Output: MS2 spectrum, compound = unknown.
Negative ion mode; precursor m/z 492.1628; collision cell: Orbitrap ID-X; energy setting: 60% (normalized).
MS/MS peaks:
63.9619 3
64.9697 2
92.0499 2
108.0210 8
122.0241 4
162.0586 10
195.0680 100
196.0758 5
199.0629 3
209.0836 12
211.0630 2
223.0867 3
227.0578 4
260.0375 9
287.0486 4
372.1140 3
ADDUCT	[M-H]-
NEUTRAL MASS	493.1705
PRECURSOR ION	C23H30N3O5S2-
FRAGMENTS	287.0486 C14H11N2O3S-
FORMULA	C23H31N3O5S2
RDBE	10
GROUPS	amide; sulfonamide; benzene ring; piperidine
SMILES	CCN(CC)S(=O)(=O)c1ccc(NC(=O)c2cccc(S(=O)(=O)N3CCC(C)CC3)c2)cc1
